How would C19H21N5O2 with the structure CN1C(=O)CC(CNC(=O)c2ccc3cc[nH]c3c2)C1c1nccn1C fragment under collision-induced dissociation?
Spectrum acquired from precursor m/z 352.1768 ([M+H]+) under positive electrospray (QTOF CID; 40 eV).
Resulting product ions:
83.061:3[C4H7N2+]  110.061:26[C6H8NO+]
116.050:20[C8H6N+]  144.045:100[C9H6NO+]
149.072:5[C8H9N2O+]  180.114:2[C9H14N3O+]
192.114:2[C10H14N3O+]
